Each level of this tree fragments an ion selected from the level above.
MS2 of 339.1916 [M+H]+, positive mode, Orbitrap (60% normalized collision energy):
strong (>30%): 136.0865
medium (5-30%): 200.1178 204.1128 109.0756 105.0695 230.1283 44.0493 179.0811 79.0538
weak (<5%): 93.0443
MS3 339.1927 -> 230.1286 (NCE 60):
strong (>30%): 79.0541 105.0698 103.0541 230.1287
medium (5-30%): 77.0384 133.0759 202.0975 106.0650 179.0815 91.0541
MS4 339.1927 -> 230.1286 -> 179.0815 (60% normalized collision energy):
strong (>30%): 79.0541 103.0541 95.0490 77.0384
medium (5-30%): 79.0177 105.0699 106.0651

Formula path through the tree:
C18H23N6O+ -(C5H7N3)-> C13H16N3O+
Formula: C18H22N6O
Smiles: Cc1cncnc1N1CCN(C(=O)c2cc3c(nn2)CCCC3)CC1
